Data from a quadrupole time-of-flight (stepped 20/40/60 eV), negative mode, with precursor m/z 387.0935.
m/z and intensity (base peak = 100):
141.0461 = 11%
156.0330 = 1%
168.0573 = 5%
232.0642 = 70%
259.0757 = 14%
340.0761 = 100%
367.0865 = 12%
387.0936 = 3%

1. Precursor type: [M-H]-
2. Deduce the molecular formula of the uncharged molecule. C18H17FN4O3S
3. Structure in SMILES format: n1cc(C(=O)Nc2cc(S(=O)(=O)N(C)C)ccc2F)cn1-c1ccccc1
